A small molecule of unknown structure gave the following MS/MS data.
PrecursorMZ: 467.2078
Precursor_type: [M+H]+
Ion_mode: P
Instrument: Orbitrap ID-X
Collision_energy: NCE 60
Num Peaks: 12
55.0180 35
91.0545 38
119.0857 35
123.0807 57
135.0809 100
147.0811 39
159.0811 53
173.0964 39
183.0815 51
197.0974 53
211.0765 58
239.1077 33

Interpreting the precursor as [M+H]+ gives M = 467.2078 - 1.0073, i.e. 466.2005 Da.
The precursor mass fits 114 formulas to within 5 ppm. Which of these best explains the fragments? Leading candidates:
C28H26N4O3 +0.1 ppm, 100%
C24H31FO8 +0.5 ppm, 100%
C27H30O7 +2.9 ppm, 100%
Tied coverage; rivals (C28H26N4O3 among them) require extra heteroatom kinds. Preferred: C27H30O7, +2.9 ppm, RDBE 13.
Peak-by-peak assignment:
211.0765 C14H11O2+, loss of C13H20O5
197.0974 C14H13O+, loss of C13H18O6
183.0815 C13H11O+, loss of C14H20O6
159.0811 C11H11O+, loss of C16H20O6
147.0811 C10H11O+, loss of C17H20O6
135.0809 C9H11O+, loss of C18H20O6
123.0807 C8H11O+, loss of C19H20O6
Observed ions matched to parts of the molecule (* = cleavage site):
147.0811 *C1=C(C)C(c2ccoc2)CC1*
Thus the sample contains Nimbolide (C27H30O7), drawn as COC(=O)CC1C2(C)C3=C(C)C(c4ccoc4)CC3OC2C2OC(=O)C3(C)C=CC(=O)C1(C)C23.
Can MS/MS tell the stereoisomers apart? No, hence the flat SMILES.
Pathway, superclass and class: Terpenoids; Triterpenoids; Limonoids
